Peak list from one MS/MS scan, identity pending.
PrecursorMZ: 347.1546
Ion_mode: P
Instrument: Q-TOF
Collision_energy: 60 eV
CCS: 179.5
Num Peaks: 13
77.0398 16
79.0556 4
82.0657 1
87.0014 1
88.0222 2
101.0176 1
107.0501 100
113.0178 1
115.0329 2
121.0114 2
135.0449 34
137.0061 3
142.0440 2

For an [M+H]+ ion, the uncharged species has mass 347.1546 - 1.0073 = 346.1473 Da.
The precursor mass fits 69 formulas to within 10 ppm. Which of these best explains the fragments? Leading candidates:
C14H23FN4O3S -0.5 ppm, 100%
C10H22N10S2 +0.8 ppm, 100%
C17H22N4O2S +2.8 ppm, 100%
C12H23ClN8S +5.3 ppm, 100%
Coverage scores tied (C17H22N4O2S, C10H22N10S2); formula set to C17H22N4O2S (+2.8 ppm, RDBE 9).
Assign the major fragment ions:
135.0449 C8H7O2+, loss of C9H16N4S
107.0501 C7H7O+, loss of C10H16N4OS
79.0556 C6H7+, loss of C11H16N4O2S
77.0398 C6H5+, loss of C11H18N4O2S; phenyl
Bond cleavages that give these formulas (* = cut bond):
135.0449 *Cc1ccc(C(=O)O)cc1
107.0501 *C(=O)c1ccc(*)cc1
79.0556 *c1ccc(*)cc1
77.0398 *c1ccc(*)cc1
The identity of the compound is CCc1nsc(N2CCCN(Cc3ccc(C(=O)O)cc3)CC2)n1, formula C17H22N4O2S.
